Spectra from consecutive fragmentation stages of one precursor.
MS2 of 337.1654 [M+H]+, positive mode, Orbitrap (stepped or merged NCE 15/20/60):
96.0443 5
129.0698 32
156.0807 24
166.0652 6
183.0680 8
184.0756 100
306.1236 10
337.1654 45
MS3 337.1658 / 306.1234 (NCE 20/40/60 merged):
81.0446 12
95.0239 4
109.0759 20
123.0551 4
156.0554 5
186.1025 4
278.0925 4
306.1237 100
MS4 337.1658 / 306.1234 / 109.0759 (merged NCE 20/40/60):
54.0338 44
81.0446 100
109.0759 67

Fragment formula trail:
C19H21N4O2+, minus CH5N gives C18H16N3O2+, minus C12H7NO2 gives C6H9N2+
Formula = C19H20N4O2
Smiles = CCn1ccc(C(=O)N(C)Cc2cccnc2Oc2ccccc2)n1
Name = 1-ETHYL-N-METHYL-N-[(2-PHENOXYPYRIDIN-3-YL)METHYL]-1H-PYRAZOLE-3-CARBOXAMIDE
